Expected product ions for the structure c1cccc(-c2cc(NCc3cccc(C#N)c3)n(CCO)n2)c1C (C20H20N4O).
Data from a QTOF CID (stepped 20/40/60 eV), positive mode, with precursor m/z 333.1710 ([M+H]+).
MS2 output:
30-100% at m/z 130.066, 173.096, 333.172 [C20H21N4O+].
5-30% at m/z 116.050 [C8H6N+], 186.103 [C11H12N3+].
0-5% at m/z 89.039 [C7H5+], 115.055, 117.058 [C8H7N+], 118.066 [C8H8N+], 144.081, 157.077 [C10H9N2+], 184.088 [C11H10N3+], 287.130 [C18H15N4+], 289.146 [C18H17N4+].
